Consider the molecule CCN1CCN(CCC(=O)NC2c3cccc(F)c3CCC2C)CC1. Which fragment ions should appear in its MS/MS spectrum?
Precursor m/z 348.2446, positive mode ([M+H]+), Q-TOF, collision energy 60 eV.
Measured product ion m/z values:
# m/z (Th), Abundance
70.0654, 49
84.0808, 100
97.0762, 7
98.0839, 31
109.0448, 11
112.0997, 16
123.0605, 8
127.1232, 39
133.0449, 3
135.0606, 16
148.0679, 6
163.0924, 13
CCS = 192.2
